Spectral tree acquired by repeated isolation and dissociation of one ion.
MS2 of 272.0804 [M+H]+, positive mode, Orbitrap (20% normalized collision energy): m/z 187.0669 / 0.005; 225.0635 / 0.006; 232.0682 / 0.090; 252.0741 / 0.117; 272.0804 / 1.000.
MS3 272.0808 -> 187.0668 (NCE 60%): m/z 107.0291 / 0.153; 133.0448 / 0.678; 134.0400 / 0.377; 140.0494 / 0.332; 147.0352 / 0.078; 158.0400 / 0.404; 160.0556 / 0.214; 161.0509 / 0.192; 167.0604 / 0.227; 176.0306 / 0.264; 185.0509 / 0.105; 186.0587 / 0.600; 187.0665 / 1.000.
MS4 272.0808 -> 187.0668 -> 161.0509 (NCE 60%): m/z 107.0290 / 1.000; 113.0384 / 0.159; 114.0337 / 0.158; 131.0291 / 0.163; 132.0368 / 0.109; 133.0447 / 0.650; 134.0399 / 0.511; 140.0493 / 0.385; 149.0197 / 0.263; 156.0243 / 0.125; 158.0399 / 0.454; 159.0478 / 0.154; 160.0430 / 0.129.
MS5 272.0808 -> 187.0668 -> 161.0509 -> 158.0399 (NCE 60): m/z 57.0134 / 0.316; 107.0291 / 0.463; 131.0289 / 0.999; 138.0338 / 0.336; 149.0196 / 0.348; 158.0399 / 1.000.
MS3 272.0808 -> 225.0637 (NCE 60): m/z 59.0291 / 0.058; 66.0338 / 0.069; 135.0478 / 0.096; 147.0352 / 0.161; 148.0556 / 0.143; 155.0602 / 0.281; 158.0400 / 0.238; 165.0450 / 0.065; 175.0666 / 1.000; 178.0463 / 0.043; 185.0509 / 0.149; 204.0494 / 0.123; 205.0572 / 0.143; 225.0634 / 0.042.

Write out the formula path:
C12H10F4N3+ -(CH2F3N)-> C11H8FN2+ -(C2H2)-> C9H6FN2+
C12H10F4N3+ -(CH2FN)-> C11H8F3N2+
Formula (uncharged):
C12H9F4N3
Give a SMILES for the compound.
Fc1ccc2ncnc(NC3CC3C(F)(F)F)c2c1
